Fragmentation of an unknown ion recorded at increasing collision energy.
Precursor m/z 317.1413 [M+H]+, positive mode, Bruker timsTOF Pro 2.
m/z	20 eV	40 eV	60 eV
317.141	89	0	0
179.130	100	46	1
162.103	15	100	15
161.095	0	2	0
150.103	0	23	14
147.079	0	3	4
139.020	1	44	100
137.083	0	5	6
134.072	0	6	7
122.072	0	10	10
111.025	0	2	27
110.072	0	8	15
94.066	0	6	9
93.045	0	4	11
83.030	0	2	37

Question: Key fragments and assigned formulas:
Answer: 139.020 C7H4FO2+, 111.025 C6H4FO+, 83.030 C5H4F+
Question: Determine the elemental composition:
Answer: C16H17FN4O2
Question: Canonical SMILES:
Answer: O=C(NCc1nnc(C2CC2)n1C1CC1)c1ccc(F)cc1O
